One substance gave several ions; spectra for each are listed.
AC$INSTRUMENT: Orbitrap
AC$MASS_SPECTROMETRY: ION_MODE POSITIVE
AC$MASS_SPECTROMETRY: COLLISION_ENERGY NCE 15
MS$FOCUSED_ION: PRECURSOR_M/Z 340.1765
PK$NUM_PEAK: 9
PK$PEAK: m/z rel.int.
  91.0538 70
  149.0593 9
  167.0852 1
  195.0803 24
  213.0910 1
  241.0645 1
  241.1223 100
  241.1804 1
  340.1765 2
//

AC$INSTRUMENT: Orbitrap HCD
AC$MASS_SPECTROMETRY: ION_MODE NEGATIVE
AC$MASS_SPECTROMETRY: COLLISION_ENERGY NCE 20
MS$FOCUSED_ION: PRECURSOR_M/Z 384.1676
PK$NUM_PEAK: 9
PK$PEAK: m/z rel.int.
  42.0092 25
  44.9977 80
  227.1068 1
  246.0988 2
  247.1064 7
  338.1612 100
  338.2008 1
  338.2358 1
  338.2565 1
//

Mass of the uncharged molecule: 339.1692 from 340.1765 as [M+H]+, 339.1694 from 384.1676 as [M+HCOO]-.
{"formula": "C18H21N5O2", "fragments": "from the [M+HCOO]- precursor, 338.1612 C18H20N5O2-", "smiles": "CCOc1cc(CNc2nnnn2C)ccc1OCc1ccccc1"}
